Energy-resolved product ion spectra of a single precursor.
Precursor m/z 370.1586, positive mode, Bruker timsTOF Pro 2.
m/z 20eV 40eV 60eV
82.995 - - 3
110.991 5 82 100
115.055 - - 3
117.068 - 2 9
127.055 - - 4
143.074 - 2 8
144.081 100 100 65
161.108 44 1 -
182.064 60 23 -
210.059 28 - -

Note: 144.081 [C10H10N+] is the top peak at low CE, replaced by 110.991 [C5H3OS+] once the energy is high.
Question: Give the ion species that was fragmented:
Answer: [M+H]+
Question: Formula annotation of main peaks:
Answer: 210.059 C10H12NO2S+; 182.064 C9H12NOS+; 161.108 C10H13N2+; 144.081 C10H10N+; 110.991 C5H3OS+
Question: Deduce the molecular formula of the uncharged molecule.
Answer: C20H23N3O2S
Question: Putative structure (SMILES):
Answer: CC(C)C(NC(=O)c1cccs1)C(=O)NCCc1c[nH]c2ccccc12
Question: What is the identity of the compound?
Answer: N-[2-(1H-indol-3-yl)ethyl]-3-methyl-2-[(thiophen-2-yl)formamido]butanamide
